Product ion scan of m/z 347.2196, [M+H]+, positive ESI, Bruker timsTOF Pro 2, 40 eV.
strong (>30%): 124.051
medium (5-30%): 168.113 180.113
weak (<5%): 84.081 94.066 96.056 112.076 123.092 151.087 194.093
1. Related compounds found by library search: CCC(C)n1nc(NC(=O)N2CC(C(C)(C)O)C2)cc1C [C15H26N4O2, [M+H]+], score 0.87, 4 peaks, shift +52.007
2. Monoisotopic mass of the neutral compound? 346.2117
3. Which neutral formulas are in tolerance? C19H29F3O2 (+1.0 ppm), C17H26N6O2 (+1.7 ppm), C19H35ClOS (+7.5 ppm), C17H28F6 (+8.1 ppm); 29 CHNOPSFCl formulas within 10 ppm
4. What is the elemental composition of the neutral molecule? C17H26N6O2
5. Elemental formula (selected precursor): C17H27N6O2+
6. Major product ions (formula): 194.093 C9H12N3O2+; 180.113 C9H14N3O+; 168.113 C8H14N3O+; 124.051 C5H6N3O+; 112.076 C6H10NO+
7. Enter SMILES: CCC(C)n1nc(NC(=O)N2CCC(c3nc(C)no3)CC2)cc1C
8. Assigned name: N-[1-(butan-2-yl)-5-methyl-1H-pyrazol-3-yl]-4-(3-methyl-1,2,4-oxadiazol-5-yl)piperidine-1-carboxamide
